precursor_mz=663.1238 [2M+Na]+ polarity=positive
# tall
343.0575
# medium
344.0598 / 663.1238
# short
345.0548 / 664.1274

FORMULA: C14H13ClN4O3
INSTRUMENT: Bruker timsTOF Pro 2
COLLISION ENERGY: 20 eV
CCS: 249.6
